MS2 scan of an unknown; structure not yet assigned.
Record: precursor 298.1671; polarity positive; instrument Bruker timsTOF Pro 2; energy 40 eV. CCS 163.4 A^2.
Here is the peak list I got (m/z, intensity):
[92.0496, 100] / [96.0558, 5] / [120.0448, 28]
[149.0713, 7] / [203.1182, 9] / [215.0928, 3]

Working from [M+H]+: M = 298.1671 - 1.0073 = 297.1598 Da.
10 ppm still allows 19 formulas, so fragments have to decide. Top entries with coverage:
C13H20FN5O2 -0.9 ppm, 98%
C14H24N3O2P -2.7 ppm, 100%
C16H19N5O +2.9 ppm, 100%
C15H24ClN3O -3.3 ppm, 94%
C13H23N5OS -8.4 ppm, 98%
Rather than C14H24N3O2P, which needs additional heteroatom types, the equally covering C16H19N5O is selected (+2.9 ppm, RDBE 10).
So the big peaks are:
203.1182 C12H15N2O+, loss of C4H5N3
149.0713 C8H9N2O+, loss of C8H11N3
120.0448 C7H6NO+, loss of C9H14N4
96.0558 C4H6N3+, loss of C12H14N2O
92.0496 C6H6N+, loss of C10H14N4O
Parts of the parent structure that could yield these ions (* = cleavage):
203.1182 *C1CCN(C(=O)c2cccc(C)n2)CC1
120.0448 *C(=O)c1cccc(C)n1
96.0558 *Nc1cccnn1
92.0496 *c1cccc(C)n1
What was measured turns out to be Cc1cccc(C(=O)N2CCC(Nc3cccnn3)CC2)n1, i.e. C16H19N5O.
